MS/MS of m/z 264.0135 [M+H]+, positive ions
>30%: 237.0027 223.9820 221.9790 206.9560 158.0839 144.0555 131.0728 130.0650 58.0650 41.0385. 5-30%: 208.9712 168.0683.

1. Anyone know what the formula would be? C11H10BrN3
2. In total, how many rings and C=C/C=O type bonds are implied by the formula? 8
3. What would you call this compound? SMER28
4. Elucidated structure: C(=C)CNc1ncnc2ccc(Br)cc12
5. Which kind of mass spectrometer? Orbitrap ID-X
6. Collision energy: 60% (normalized)
